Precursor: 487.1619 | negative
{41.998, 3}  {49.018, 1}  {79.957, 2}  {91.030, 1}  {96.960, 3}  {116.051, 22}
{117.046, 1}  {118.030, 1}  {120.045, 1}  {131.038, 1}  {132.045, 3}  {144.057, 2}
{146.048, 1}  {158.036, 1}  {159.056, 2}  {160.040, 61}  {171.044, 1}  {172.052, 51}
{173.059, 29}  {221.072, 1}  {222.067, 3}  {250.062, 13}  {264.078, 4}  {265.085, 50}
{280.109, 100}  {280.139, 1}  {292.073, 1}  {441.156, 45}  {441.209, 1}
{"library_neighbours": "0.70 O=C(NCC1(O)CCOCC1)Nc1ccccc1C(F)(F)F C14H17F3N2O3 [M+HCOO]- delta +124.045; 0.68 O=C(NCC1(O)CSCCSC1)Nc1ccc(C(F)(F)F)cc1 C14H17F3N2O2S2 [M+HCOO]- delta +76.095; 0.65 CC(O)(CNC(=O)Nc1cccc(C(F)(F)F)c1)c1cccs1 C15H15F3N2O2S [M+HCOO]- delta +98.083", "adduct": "[M+HCOO]-", "neutral_mass": "442.1641", "candidate_formulas": "C25H22N4O4 (-0.9 ppm), C15H28F2N6O3S2 (+1.0 ppm), C14H24F6N4O5 (-3.1 ppm), C18H27FN6O2S2 (+3.6 ppm); 107 CHNOPSFCl formulas within 5 ppm", "formula": "C25H22N4O4", "neutral_losses": "CH2O2 (formic acid from the adduct) to 441.156", "smiles": "COc1ccc(-n2c(C)nc3ccc(NC(=O)CNC(=O)c4ccccc4)cc3c2=O)cc1", "instrument": "Orbitrap ID-X, MSn scans merged into one pseudo-MS2", "collision_energy": "stepped or merged NCE 15/20/40/60"}
